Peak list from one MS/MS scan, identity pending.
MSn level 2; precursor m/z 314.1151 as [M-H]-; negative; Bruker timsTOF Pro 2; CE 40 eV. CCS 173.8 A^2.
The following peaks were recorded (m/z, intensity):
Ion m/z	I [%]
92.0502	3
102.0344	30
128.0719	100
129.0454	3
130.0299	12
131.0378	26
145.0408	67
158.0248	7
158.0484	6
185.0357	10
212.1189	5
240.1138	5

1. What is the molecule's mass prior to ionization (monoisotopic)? 315.1219
2. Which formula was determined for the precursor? C16H16N3O4-
3. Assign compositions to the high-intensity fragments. 185.0357 C10H5N2O2-, 145.0408 C8H5N2O-, 130.0299 C8H4NO-, 128.0719 C6H10NO2-, 102.0344 C7H4N-
4. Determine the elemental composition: C16H17N3O4
5. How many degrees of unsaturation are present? 10
6. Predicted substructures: carboxylic acid; amide; benzene ring; piperidine
7. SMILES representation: O=C(O)C1CCCCN1C(=O)Cn1ncc(=O)c2ccccc21
